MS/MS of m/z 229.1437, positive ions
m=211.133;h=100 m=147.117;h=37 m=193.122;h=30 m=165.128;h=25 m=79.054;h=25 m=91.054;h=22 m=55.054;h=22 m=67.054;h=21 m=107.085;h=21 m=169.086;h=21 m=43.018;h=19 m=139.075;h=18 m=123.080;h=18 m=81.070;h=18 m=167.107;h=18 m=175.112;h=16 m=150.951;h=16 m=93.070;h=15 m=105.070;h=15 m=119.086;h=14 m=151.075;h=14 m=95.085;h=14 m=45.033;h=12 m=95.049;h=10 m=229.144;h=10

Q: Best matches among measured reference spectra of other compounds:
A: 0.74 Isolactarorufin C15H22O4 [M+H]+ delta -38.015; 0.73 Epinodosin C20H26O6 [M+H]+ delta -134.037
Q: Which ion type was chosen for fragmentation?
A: [M+H]+
Q: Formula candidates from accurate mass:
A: C12H20O4 (+1.2 ppm), C13H16N4 (-4.7 ppm)
Q: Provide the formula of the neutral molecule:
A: C12H20O4
Q: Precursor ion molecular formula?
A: C12H21O4+
Q: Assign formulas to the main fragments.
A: 211.133 C12H19O3+; 193.122 C12H17O2+; 147.117 C11H15+
Q: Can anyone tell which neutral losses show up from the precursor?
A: H2O (water) to 211.133, H4O2 (two waters) to 193.122
Q: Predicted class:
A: Lipids and lipid-like molecules > Fatty Acyls > Fatty alcohols
Q: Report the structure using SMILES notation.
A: CC1=C(CCCCC(O)C(C)O)COC1=O
Q: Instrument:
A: Orbitrap ID-X, MSn scans merged into one pseudo-MS2
Q: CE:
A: stepped or merged NCE 15/20/40/60
